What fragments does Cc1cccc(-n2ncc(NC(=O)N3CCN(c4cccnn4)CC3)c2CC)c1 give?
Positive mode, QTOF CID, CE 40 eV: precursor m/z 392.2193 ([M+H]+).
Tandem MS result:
122.072 29
148.088 21
163.062 7
165.114 29
185.108 6
191.094 21
213.090 9
228.114 100
Collision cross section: 191.9
